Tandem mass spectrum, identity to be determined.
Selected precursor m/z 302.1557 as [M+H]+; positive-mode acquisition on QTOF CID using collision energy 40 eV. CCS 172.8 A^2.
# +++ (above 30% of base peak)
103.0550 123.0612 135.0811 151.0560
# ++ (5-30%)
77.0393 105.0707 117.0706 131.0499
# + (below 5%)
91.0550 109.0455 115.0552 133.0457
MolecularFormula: C18H20FNO2. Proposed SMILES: CC(NC1CCOc2c(F)cccc21)c1cccc(CO)c1. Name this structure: [3-(1-{[(4R)-8-fluoro-3,4-dihydro-2H-1-benzopyran-4-yl]amino}ethyl)phenyl]methanol.
